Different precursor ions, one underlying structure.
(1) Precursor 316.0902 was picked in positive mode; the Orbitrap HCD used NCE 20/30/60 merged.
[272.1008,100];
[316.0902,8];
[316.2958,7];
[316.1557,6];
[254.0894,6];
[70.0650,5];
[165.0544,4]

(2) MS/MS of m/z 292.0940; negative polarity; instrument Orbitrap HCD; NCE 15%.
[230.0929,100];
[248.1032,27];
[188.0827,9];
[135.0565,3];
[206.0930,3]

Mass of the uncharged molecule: 293.1010 from 316.0902 as [M+Na]+; 293.1013 from 292.0940 as [M-H]-.
FORMULA	C13H15N3O5
FRAGMENTS	from the [M-H]- precursor, 248.1032 C12H14N3O3-, 230.0929 C12H12N3O2-, 188.0827 C10H10N3O-, 135.0565 C7H7N2O-
CLASS	Benzenoids / Benzene and substituted derivatives
NP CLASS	Alkaloids / Anthranilic acid alkaloids
SMILES	CC(NC(=O)CC(=O)O)C(=O)Nc1ccccc1C(N)=O
NAME	3-[[1-(2-carbamoylanilino)-1-oxopropan-2-yl]amino]-3-oxopropanoic acid
REPORTED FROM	Penicillium chrysogenum
